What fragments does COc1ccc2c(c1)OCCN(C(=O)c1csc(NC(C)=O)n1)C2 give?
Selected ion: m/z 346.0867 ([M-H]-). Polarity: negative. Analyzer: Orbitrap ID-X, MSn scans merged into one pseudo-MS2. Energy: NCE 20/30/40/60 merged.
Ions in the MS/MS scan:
210.0338(100);
141.0127(49);
57.9755(49);
93.0457(30);
83.0250(19);
99.0022(18);
168.0235(14);
40.0191(12);
67.0301(7);
65.0144(7);
346.0861(7)
